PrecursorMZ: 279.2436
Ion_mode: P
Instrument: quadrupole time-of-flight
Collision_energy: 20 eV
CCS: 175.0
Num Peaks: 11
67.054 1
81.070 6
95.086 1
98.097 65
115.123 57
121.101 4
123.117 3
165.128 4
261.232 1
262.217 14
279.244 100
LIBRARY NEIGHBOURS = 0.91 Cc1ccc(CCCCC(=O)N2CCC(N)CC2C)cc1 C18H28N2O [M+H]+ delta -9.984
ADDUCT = [M+H]+
NEUTRAL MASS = 278.2358
CANDIDATE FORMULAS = C17H30N2O (+1.8 ppm), C14H31FN2O2 (-2.3 ppm), C10H27FN8 (+7.4 ppm)
FORMULA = C17H30N2O
PRECURSOR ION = C17H31N2O+
FRAGMENTS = 262.217 C17H28NO+; 165.128 C11H17O+; 121.101 C9H13+; 115.123 C6H15N2+; 98.097 C6H12N+; 81.070 C6H9+
SMILES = CC1CCN(C(=O)CC(C2CCC2)C2CCC2)CC1N
